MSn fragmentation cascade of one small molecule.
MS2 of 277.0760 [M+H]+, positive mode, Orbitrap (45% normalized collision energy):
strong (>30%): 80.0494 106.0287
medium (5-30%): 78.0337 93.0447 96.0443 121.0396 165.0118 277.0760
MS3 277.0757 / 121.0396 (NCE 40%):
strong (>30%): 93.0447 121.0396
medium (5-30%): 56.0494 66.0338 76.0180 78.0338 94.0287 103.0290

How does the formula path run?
C12H13N4O2S+, minus C6H8N2OS gives C6H5N2O+
Candidate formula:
C12H12N4O2S
Canonical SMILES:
O=C(Nc1nnc(C2CCOC2)s1)c1cccnc1
